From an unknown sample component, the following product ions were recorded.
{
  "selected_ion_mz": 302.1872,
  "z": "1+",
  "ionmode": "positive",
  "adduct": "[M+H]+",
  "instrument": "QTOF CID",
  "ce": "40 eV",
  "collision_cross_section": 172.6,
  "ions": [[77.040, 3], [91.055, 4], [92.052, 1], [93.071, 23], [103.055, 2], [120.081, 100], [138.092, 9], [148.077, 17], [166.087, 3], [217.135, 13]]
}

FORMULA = C17H23N3O2
SMILES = C1CC1NC(=O)C1CCCN1C(=O)c1cccc(C(C)C)n1
